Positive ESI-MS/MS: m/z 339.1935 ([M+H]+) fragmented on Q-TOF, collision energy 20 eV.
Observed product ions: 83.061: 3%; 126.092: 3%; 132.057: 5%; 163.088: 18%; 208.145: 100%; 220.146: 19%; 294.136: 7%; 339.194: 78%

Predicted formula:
C18H22N6O
Rings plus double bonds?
11
Elucidated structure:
CCN1C(=O)CCC(CNc2ccnc(C#N)c2)C1c1nccn1C
